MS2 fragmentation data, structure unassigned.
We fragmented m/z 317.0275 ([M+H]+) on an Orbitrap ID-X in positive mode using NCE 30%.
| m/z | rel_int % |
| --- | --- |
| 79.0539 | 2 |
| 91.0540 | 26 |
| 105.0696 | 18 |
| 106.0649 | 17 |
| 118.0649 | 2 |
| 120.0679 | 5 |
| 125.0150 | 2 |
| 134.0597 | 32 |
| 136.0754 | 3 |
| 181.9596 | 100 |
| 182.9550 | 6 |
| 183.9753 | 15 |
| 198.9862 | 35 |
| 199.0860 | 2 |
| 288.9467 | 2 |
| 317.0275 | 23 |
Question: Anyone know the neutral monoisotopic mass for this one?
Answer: 316.0211
Question: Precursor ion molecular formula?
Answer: C15H14BrN2O+
Question: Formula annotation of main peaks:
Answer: 198.9862 C7H8BrN2+, 181.9596 C7H5BrN+, 134.0597 C8H8NO+
Question: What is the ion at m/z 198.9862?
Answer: C7H8BrN2+
Question: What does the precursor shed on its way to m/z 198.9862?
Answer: C8H6O
Question: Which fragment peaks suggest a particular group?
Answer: 91.0540 = benzyl/tropylium
Question: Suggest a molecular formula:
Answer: C15H13BrN2O
Question: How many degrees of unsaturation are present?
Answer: 10
Question: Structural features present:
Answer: amide; benzene ring; aryl bromide
Question: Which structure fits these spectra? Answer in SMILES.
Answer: O=C(Cc1ccccc1)NN=Cc1ccc(Br)cc1
Question: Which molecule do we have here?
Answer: N'-(4-bromobenzylidene)-2-phenylacetohydrazide
